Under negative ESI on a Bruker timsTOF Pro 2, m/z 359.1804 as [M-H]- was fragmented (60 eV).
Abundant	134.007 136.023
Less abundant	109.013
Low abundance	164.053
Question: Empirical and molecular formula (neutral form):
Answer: C20H28N2O2S
Question: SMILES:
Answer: CC(C)(C)C(=O)N1CCC(C(=O)NC2CCSc3ccccc32)CC1
Question: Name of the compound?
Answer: N-(3,4-dihydro-2H-1-benzothiopyran-4-yl)-1-(2,2-dimethylpropanoyl)piperidine-4-carboxamide
